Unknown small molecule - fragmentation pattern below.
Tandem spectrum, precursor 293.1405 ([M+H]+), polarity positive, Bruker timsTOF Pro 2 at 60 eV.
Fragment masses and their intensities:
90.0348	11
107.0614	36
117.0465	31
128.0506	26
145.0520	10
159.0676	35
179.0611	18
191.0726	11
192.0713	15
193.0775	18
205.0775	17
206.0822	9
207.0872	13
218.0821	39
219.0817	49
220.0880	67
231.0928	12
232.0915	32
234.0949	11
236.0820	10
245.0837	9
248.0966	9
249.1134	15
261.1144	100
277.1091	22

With [M+H]+ as the ion type, we get M = 293.1405 - 1.0073 = 292.1332.
Searched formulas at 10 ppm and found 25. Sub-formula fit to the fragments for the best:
C14H17FN4O2 -1.1 ppm, 75%
C17H16N4O +2.8 ppm, 89%
C15H21N2O2P -2.9 ppm, 78%
C9H20N6O3S +5.0 ppm, 72%
Since C17H16N4O explains more fragment intensity than any rival, it was chosen (+2.8 ppm, RDBE 12).
Going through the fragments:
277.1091 C16H13N4O+, loss of CH4
261.1144 C16H13N4+, loss of methanol (CH4O)
249.1134 C15H13N4+, loss of C2H4O
193.0775 C13H9N2+, loss of C4H8N2O
179.0611 C12H7N2+, loss of C5H10N2O
159.0676 C8H7N4+, loss of C9H10O
107.0614 C6H7N2+, loss of C11H10N2O
Everything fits COc1ccccc1C=Cc1nccc(-c2cnn(C)c2)n1, a C17H16N4O molecule.
